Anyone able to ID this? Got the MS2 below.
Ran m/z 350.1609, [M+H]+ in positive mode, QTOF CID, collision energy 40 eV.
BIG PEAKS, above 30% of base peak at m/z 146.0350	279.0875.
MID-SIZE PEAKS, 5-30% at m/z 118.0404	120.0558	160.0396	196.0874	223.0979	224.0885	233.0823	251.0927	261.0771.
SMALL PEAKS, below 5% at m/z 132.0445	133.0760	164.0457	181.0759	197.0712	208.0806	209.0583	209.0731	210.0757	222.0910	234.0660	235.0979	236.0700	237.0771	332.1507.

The [M+H]+ assignment implies a neutral mass of 350.1609 - 1.0073 = 349.1536 Da.
Searched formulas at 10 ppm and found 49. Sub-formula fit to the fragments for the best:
C19H19N5O2 -0.7 ppm, 88%
C10H21FN9O2P -1.0 ppm, 58%
C11H23N7O4S +1.1 ppm, 50%
C14H20ClN9 +1.7 ppm, 57%
In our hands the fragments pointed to C19H19N5O2: -0.7 ppm, RDBE 13.
Subformula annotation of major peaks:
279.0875 C15H11N4O2+, loss of C4H9N
251.0927 C14H11N4O+, loss of C5H9NO
223.0979 C13H11N4+, loss of C6H9NO2
160.0396 C9H6NO2+, loss of C10H14N4
146.0350 C7H4N3O+, loss of C12H16N2O
Top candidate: N-{5-[(cyclopropylmethyl)carbamoyl]-2-methylphenyl}imidazo[1,2-a]pyrimidine-2-carboxamide, C19H19N5O2, SMILES Cc1ccc(C(=O)NCC2CC2)cc1NC(=O)c1cn2cccnc2n1
